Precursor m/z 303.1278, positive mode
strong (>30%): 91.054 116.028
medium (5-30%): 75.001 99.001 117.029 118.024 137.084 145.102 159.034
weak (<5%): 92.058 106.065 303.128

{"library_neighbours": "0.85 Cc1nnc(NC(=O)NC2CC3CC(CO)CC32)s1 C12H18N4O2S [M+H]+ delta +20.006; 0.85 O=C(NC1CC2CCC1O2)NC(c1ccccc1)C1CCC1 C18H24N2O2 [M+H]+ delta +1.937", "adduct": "[M+H]+", "candidate_formulas": "C15H18N4OS (+1.3 ppm), C9H21Cl2FN6 (+5.4 ppm), C8H15FN10S (+6.4 ppm), C12H24F2O2S2 (+6.4 ppm), C11H20F2O7 (+9.3 ppm); 40 CHNOPSFCl formulas within 10 ppm", "formula": "C15H18N4OS", "fragments": "159.034 C4H7N4OS+; 145.102 C11H13+; 116.028 C3H6N3S+; 99.001 C3H3N2S+; 91.054 C7H7+", "diagnostic_ions": "91.054 = benzyl/tropylium", "rdbe": "9", "name": "1-(1-cyclopropyl-2-phenylethyl)-3-(5-methyl-1,3,4-thiadiazol-2-yl)urea", "smiles": "Cc1nnc(NC(=O)NC(Cc2ccccc2)C2CC2)s1", "instrument": "Bruker timsTOF Pro 2", "collision_energy": "stepped 20/40/60 eV", "ccs": "167.1"}
